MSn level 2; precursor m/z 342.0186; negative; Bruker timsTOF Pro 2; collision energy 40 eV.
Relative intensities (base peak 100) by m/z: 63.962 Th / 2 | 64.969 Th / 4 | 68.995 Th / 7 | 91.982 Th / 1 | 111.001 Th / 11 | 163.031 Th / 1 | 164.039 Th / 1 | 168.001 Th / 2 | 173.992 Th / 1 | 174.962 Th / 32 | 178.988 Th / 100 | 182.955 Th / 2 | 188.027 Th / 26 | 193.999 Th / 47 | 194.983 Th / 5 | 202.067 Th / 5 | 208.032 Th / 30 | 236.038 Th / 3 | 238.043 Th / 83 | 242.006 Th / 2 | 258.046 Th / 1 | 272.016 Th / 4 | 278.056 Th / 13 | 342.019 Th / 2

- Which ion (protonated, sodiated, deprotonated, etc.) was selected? [M-H]-
- From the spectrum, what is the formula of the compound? C12H13ClF3NO3S
- SMILES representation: O=S(=O)(NCC1CCOC1)c1ccc(Cl)cc1C(F)(F)F
- What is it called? 4-chloro-N-[(oxolan-3-yl)methyl]-2-(trifluoromethyl)benzene-1-sulfonamide
